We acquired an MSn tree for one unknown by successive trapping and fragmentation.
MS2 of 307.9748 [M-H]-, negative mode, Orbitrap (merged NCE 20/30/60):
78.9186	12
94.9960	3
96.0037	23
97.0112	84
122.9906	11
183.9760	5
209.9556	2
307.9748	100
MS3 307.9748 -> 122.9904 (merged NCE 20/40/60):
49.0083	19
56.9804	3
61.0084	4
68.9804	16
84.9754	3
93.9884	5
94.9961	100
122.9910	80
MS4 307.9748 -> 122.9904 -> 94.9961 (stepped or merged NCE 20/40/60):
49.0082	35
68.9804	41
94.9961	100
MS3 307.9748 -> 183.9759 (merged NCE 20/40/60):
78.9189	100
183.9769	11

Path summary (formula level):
C13H11BrNOS- -(C7H8BrN)-> C6H3OS- -(CO)-> C5H3S-
C13H11BrNOS- -(C6H4OS)-> C7H7BrN-
1. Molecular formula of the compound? C13H12BrNOS
2. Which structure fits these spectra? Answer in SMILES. c1cc(NC(=O)Cc2cccs2)cc(C)c1Br
3. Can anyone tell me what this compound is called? N-(4-bromo-3-methylphenyl)-2-(2-thienyl)acetamide
